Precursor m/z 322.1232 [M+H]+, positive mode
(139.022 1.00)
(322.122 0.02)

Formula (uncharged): C15H19N3O3S
The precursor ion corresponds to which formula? C15H20N3O3S+
Assign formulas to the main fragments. 139.022 C7H7OS+
Unsaturation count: 8
Structure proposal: COC1CC(c2nnc(C)o2)N(C(=O)c2cc(C)sc2C)C1
Title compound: 2-[(2R,4S)-1-(2,5-dimethylthiophene-3-carbonyl)-4-methoxypyrrolidin-2-yl]-5-methyl-1,3,4-oxadiazole
Instrument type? Bruker timsTOF Pro 2
Collision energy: 20 eV
Collision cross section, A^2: 173.8
